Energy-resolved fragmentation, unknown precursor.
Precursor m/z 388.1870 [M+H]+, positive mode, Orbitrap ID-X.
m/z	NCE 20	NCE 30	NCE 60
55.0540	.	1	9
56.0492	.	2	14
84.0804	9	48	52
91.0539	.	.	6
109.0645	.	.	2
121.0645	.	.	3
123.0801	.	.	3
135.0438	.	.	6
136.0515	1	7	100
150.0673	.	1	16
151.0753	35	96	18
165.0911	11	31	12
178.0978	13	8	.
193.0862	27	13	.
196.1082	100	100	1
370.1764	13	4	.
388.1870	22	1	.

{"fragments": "370.1764 C20H24N3O4+; 196.1082 C9H14N3O2+; 193.0862 C11H13O3+; 178.0978 C9H12N3O+; 165.0911 C10H13O2+; 151.0753 C9H11O2+; 84.0804 C5H10N+; 56.0492 C3H6N+", "formula": "C20H25N3O5", "smiles": "COc1cccc(CCC(=O)N2CCC(n3cc(C(=O)O)cn3)CC2)c1OC"}
